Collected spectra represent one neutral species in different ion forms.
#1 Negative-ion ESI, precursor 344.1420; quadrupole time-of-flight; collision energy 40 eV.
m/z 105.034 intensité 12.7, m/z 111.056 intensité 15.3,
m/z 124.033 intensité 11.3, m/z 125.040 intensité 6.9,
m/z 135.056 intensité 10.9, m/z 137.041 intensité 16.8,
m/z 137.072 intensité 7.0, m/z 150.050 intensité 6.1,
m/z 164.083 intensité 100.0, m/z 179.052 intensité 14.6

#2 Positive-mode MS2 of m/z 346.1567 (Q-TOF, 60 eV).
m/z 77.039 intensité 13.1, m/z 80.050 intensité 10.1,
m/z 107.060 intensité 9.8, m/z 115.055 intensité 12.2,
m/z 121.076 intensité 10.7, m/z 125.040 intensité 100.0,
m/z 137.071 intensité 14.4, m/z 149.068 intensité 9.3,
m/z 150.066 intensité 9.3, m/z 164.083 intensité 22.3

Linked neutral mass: 345.1493 from 344.1420 as [M-H]-; 345.1494 from 346.1567 as [M+H]+
- What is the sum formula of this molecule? C18H20FN3O3
- Which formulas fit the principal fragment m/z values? from the [M+H]+ precursor, 137.071 C7H9N2O+, 125.040 C7H6FO+, 121.076 C7H9N2+, 115.055 C9H7+, 77.039 C6H5+
- Output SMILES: Cn1nc2c(cc1=O)CN(C(=O)CCCc1ccc(O)c(F)c1)CC2
- Structure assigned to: 6-[4-(3-fluoro-4-hydroxyphenyl)butanoyl]-2-methyl-2H,3H,5H,6H,7H,8H-pyrido[4,3-c]pyridazin-3-one
